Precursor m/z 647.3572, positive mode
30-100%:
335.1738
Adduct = [2M+Na]+
Neutral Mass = 312.1838
Formula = C19H24N2O2
Instrument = Bruker timsTOF Pro 2
Collision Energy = 40 eV
Ccs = 261.4
